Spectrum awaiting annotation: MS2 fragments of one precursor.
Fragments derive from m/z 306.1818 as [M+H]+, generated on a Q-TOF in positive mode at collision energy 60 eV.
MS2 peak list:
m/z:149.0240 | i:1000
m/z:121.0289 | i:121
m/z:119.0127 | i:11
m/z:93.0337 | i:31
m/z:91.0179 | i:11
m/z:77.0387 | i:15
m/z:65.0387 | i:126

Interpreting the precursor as [M+H]+ gives M = 306.1818 - 1.0073, i.e. 305.1745 Da.
16 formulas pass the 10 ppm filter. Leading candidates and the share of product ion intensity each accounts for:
C9H23N9OS -0.3 ppm, 99%
C16H23N3O3 +1.9 ppm, 100%
C14H25F2N3S +2.6 ppm, 89%
C11H24ClN7O +4.7 ppm, 96%
C14H20FN7 -6.2 ppm, 90%
Fragment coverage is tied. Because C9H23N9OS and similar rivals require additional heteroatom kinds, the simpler C16H23N3O3 is chosen (+1.9 ppm; RDBE 7).
Assigned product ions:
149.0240 C8H5O3+, loss of C8H19N3
121.0289 C7H5O2+, loss of C9H19N3O
93.0337 C6H5O+, loss of C10H19N3O2
65.0387 C5H5+, loss of C11H19N3O3
Substructures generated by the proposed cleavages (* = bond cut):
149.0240 *C(=O)c1cccc2c1OCO2
121.0289 *c1cccc2c1OCO2
Candidate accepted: CC(CNC(=O)c1cccc2c1OCO2)N1CCN(C)CC1, C16H23N3O3.
